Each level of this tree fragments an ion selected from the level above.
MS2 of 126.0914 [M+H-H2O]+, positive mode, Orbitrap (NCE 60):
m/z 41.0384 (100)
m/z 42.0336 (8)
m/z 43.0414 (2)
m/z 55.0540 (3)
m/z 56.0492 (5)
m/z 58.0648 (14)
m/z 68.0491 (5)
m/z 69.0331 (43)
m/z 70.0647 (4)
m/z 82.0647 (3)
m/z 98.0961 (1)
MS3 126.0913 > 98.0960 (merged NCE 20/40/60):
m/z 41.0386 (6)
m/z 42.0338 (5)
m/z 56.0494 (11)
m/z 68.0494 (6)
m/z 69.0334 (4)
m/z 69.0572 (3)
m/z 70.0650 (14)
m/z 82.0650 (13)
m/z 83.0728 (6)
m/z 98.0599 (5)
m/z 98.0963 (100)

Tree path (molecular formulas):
C7H12NO+ -(CO)-> C6H12N+
{"formula": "C7H13NO2", "smiles": "CCC1NCCC1C(=O)O", "name": "2-ethylpyrrolidine-3-carboxylic acid"}
